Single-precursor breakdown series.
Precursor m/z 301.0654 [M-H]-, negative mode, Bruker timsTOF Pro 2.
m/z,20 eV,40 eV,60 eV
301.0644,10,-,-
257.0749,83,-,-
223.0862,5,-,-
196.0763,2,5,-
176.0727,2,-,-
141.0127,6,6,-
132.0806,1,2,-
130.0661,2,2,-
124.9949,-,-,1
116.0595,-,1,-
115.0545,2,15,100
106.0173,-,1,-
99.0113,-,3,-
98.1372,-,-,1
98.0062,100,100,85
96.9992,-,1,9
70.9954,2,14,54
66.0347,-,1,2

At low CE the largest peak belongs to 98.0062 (C4H4NS-); by high CE, 115.0545 (C9H7-) is largest.
{"fragments": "257.0749 C14H13N2OS-; 115.0545 C9H7-; 98.0062 C4H4NS-", "formula": "C15H14N2O3S", "smiles": "O=C(Cc1cncs1)NC1CC(C(=O)O)c2ccccc21"}
